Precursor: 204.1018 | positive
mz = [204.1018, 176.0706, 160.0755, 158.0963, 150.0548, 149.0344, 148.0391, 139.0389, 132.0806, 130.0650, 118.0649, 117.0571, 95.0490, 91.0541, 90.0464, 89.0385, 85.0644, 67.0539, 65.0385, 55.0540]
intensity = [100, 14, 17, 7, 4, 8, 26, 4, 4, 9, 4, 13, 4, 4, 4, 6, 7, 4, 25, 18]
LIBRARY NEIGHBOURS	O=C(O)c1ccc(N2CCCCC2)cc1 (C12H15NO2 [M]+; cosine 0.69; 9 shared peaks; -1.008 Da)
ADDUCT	[M+H-H2O]+
FORMULA	C12H15NO3
NEUTRAL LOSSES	C2H4 (ethylene) to 176.0706, CH2O2 (formic acid (or H2O + CO)) to 158.0963
GROUPS	carboxylic acid; alcohol; aniline nitrogen; benzene ring; piperidine
NAME	4-(4-hydroxypiperidin-1-yl)benzoic acid
SMILES	O=C(O)c1ccc(N2CCC(O)CC2)cc1
INSTRUMENT	Orbitrap ID-X, MSn scans merged into one pseudo-MS2
COLLISION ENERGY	merged NCE 20/40/45/60
